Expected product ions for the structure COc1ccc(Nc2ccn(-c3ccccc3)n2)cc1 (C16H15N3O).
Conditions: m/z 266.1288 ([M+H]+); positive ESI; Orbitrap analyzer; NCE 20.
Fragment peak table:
low (up to 5%)	122.0600 [C7H8NO+]
mid (5 to 30%)	158.0713 [C9H8N3+]
high (over 30%)	266.1287 [C16H16N3O+]
